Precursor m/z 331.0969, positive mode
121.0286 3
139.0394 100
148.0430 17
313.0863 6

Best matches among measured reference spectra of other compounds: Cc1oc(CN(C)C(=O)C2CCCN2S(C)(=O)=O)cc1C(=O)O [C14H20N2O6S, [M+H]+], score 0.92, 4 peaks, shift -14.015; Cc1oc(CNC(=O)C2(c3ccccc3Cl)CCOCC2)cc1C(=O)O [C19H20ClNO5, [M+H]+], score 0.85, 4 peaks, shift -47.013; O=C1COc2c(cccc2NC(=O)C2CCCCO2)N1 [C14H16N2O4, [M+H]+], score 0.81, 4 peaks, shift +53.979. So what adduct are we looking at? [M+H]+. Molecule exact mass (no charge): 330.0886. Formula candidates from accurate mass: C10H16F6O5 (-1.7 ppm), C13H18N2O6S (+3.2 ppm), C12H21F2O4PS (+9.1 ppm); 84 CHNOPSFCl formulas within 10 ppm. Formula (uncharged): C13H18N2O6S. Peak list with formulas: 313.0863 C13H17N2O5S+; 148.0430 C5H10NO2S+; 139.0394 C7H7O3+. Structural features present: carboxylic acid; amide; sulfonamide; pyrrolidine; furan. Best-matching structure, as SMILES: C(NC(=O)C1CCCN1S(C)(=O)=O)c1cc(C(=O)O)c(C)o1. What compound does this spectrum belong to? 5-{[(1-methanesulfonylpyrrolidin-2-yl)formamido]methyl}-2-methylfuran-3-carboxylic acid. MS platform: Bruker timsTOF Pro 2. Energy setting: 20 eV. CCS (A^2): 172.7.
